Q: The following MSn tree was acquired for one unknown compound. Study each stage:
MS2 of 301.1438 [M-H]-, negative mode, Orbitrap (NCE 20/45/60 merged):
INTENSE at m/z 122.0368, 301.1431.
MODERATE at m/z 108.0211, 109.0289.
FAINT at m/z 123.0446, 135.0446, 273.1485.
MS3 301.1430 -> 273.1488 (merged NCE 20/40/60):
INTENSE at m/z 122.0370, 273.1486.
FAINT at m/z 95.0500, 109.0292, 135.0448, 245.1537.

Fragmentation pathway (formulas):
C18H21O4- -(CO)-> C17H21O3-
FORMULA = C18H22O4
CLASS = Dibenzylbutane lignans
NP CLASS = Shikimates and Phenylpropanoids > Lignans
NAME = Masoprocol
SMILES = CC(Cc1ccc(O)c(O)c1)C(C)Cc1ccc(O)c(O)c1
REPORTED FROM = Schisandra chinensis, Larrea tridentata, Larrea divaricata and others
